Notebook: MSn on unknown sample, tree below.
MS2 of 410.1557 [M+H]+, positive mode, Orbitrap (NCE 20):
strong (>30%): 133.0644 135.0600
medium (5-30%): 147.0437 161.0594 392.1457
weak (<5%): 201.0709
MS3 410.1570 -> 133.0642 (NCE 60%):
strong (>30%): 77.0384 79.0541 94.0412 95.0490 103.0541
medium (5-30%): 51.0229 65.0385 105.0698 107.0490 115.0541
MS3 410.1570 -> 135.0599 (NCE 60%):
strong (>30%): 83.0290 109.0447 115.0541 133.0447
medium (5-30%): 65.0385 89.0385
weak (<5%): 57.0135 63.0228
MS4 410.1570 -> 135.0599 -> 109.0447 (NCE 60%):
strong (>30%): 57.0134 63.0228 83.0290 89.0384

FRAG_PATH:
C24H22F2NO3+ -(C15H13F2NO2)-> C9H9O+
C24H22F2NO3+ -(C15H14FNO3)-> C9H8F+ -(C2H2)-> C7H6F+
State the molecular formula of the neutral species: C24H21F2NO3
Any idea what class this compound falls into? Beta lactams
Library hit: Ezetimibe
Molecular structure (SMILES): O=C1C(CCC(O)c2ccc(F)cc2)C(c2ccc(O)cc2)N1c1ccc(F)cc1
